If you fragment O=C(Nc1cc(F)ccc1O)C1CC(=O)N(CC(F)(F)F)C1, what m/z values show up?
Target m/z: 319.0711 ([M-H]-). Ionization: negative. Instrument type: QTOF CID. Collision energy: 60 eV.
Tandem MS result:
152.0147 2
136.0197 53
126.0358 100
125.0278 77
